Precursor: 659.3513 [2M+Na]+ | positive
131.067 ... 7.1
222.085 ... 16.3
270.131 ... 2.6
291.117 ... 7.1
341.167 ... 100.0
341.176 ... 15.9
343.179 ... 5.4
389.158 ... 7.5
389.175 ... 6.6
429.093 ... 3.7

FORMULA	C15H22N6O2
PRECURSOR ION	C30H44N12NaO4+
SMILES	n1c(N2CCCC(C(N)=O)C2)[nH]c(=O)c2cnn(C(C)(C)C)c12
INSTRUMENT	Bruker timsTOF Pro 2
COLLISION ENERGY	40 eV
CCS	252.6
